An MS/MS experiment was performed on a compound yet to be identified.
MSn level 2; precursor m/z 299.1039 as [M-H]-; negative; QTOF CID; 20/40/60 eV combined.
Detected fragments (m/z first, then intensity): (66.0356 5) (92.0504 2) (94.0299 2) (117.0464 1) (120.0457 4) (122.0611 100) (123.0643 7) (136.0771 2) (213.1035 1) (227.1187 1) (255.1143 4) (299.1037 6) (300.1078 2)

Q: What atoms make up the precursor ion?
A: C16H15N2O4-
Q: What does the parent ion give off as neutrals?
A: CO2 (carbon dioxide) to 255.1143
Q: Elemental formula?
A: C16H16N2O4
Q: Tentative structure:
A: O=C(O)CN(C(=O)c1noc2c1CCCC2)c1ccccc1
